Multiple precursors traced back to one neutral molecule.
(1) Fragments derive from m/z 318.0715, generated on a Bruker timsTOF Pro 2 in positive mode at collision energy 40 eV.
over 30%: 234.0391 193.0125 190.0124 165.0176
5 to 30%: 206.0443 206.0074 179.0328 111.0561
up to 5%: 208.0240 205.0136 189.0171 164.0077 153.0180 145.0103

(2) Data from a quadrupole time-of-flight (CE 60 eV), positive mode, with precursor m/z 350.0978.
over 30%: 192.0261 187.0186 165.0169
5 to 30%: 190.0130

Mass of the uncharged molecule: 349.0904 from 318.0715 as [M+H-CH3OH]+; 349.0905 from 350.0978 as [M+H]+.
{"formula": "C16H16FN3O3S", "fragments": "from the [M+H-CH3OH]+ precursor, 234.0391 C12H9FNOS+; 206.0443 C11H9FNS+; 193.0125 C10H6FOS+; 190.0124 C10H5FNS+; 165.0176 C9H6FS+", "smiles": "COCc1c(C(=O)NC(C)c2nc(C)no2)sc2cccc(F)c12"}
